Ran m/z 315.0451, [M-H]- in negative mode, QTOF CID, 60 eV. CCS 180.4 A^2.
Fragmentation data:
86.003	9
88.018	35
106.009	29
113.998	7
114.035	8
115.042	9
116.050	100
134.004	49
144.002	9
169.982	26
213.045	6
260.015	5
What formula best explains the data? C15H10ClFN4O
Can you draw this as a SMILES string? O=C(Nc1cc(F)cc(Cl)c1)c1cccc(-n2ccnn2)c1
What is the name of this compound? N-(3-chloro-5-fluorophenyl)-3-(1H-1,2,3-triazol-1-yl)benzamide
